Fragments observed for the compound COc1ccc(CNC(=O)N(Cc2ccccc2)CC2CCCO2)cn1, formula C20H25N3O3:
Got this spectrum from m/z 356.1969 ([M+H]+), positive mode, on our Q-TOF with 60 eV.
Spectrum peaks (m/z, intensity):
91.055 100.0
94.066 6.3
105.045 6.2
108.045 14.8
122.061 13.8
133.040 20.2
150.043 7.4
165.067 44.7
